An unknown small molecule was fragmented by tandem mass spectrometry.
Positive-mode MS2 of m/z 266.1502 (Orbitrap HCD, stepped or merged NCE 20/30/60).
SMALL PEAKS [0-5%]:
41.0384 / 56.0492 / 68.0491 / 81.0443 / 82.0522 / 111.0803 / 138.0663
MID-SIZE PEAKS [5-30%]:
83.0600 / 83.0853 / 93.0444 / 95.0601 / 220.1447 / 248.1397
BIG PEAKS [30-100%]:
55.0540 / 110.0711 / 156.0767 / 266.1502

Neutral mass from [M+H]+: 266.1502 - 1.0073 = 265.1429 Da.
Accurate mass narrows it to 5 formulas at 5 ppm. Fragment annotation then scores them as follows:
C13H19N3O3 +1.1 ppm, 92%
C11H21F2N3S +1.9 ppm, 57%
C10H20FN3O4 -3.2 ppm, 28%
C8H20ClN7O +4.3 ppm, 28%
C7H20N7O2P +5.0 ppm, 83%
In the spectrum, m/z 220.1447 is attributed to C12H18N3O+ from C13H19N3O3, which C7H20N7O2P cannot reproduce.
Record: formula C13H19N3O3; mass accuracy +1.1 ppm; RDBE 6; chosen by fragment support.
Candidate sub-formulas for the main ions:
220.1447 C12H18N3O+, loss of formic acid (or H2O + CO) (CH2O2)
156.0767 C6H10N3O2+, loss of C7H10O
110.0711 C5H8N3+, loss of C8H12O3; histidine immonium
93.0444 C5H5N2+, loss of C8H15NO3
83.0853 C6H11+, loss of C7H9N3O3
83.0600 C4H7N2+, loss of C9H13NO3
55.0540 C4H7+, loss of C9H13N3O3
Everything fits C(c1cnc[nH]1)C(NC(=O)C1CC(C)(C)C1)C(=O)O, a C13H19N3O3 molecule.
